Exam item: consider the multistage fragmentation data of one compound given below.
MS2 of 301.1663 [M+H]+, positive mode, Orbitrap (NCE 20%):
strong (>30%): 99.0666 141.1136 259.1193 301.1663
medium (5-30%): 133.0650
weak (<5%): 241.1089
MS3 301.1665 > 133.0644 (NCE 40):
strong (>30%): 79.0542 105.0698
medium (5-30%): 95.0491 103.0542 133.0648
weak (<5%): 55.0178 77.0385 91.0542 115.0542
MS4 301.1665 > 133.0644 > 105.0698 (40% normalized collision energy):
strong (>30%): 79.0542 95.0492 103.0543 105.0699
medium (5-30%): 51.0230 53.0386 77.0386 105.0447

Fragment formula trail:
C16H21N4O2+ -(C7H12N4O)-> C9H9O+ -(CO)-> C8H9+
{"formula": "C16H20N4O2", "smiles": "CC(C)n1cnnc1CNC(=O)C1CCOc2ccccc21"}
